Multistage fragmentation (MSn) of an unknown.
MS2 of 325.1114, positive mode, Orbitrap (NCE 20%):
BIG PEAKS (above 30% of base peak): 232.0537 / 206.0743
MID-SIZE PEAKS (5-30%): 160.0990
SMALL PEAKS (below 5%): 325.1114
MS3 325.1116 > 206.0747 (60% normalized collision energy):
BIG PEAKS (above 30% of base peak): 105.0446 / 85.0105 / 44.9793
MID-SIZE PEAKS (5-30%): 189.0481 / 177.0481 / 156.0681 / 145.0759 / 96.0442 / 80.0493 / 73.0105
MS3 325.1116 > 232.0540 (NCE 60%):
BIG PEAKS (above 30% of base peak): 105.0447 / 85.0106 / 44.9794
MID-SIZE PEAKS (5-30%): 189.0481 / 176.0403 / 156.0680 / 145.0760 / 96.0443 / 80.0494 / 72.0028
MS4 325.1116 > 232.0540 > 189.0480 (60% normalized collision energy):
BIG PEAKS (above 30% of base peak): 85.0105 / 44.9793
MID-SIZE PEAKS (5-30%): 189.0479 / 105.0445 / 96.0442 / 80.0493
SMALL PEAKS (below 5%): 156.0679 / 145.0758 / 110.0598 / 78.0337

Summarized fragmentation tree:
C17H17N4OS+ -(C7H5NO)-> C10H12N3S+
C17H17N4OS+ -(C6H7N)-> C11H10N3OS+ -(CHNO)-> C10H9N2S+
1. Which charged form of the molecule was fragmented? [M+H]+
2. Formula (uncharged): C17H16N4OS
3. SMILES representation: O=C(NCCc1csc(-c2ccccn2)n1)Nc1ccccc1
